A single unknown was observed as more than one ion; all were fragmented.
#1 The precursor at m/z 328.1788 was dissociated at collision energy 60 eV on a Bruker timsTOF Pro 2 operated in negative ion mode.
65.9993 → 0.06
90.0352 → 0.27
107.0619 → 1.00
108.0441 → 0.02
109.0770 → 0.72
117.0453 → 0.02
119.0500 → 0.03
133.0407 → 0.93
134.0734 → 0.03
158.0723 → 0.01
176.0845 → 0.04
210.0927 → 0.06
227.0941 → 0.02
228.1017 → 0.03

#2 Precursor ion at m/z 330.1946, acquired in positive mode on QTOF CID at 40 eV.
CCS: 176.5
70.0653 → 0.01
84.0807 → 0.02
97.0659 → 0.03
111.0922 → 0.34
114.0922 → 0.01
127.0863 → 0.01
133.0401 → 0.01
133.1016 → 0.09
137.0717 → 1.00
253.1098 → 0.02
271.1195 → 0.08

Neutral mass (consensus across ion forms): 329.1861 from 328.1788 as [M-H]-, 329.1873 from 330.1946 as [M+H]+
{"formula": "C17H23N5O2", "fragments": "from the [M-H]- precursor, 133.0407 C7H5N2O-, 109.0770 C6H9N2-, 107.0619 C6H7N2-, 90.0352 C6H4N-, 65.9993 C3NO-", "smiles": "C(=O)(Nc1cccc(NC(=O)c2c(C)nn(C)c2C)c1)NC(C)C"}
